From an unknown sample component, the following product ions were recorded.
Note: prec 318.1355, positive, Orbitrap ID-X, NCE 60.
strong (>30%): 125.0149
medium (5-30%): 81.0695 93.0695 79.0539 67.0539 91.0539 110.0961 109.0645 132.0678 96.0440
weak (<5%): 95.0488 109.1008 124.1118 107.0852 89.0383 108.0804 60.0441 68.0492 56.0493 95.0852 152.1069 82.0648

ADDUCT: [M+H]+
NEUTRAL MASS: 317.1295
FRAGMENTS: 132.0678 C8H8N2+, 125.0149 C7H6Cl+, 110.0961 C7H12N+, 93.0695 C7H9+, 91.0539 C7H7+, 81.0695 C6H9+, 79.0539 C6H7+, 67.0539 C5H7+
DIAGNOSTIC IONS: 125.0149 = chlorobenzyl; 91.0539 = benzyl/tropylium
FORMULA: C17H20ClN3O
RDBE: 9
SMILES: Clc1ccc(Cc2noc(CC3CC4CCC(C3)N4)n2)cc1
